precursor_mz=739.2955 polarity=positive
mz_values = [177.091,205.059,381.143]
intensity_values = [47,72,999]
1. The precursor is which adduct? [2M+Na]+
2. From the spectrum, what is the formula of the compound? C19H22N2O5
3. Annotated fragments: 381.143 C19H22N2NaO5+; 205.059 C8H10N2NaO3+; 177.091 C11H13O2+
4. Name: N-[1-(3,4-dihydro-2H-1,5-benzodioxepin-7-yl)ethyl]-2-[(furan-3-yl)formamido]propanamide
5. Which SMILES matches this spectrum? CC(NC(=O)c1ccoc1)C(=O)NC(C)c1ccc2c(c1)OCCCO2
6. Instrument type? Bruker timsTOF Pro 2
7. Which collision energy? 60 eV
8. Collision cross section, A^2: 259.3
